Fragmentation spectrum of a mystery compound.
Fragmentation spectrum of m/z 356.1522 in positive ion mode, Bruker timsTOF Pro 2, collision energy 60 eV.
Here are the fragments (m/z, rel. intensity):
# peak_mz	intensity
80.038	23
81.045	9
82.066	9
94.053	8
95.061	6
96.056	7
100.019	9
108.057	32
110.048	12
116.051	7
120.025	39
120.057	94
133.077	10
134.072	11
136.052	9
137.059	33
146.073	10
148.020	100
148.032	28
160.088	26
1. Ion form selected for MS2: [M+H]+
2. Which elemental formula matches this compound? C18H18FN5O2
3. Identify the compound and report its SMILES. COC1CC(CNC(=O)c2ccc(F)c(C#N)c2)N(c2ccncn2)C1
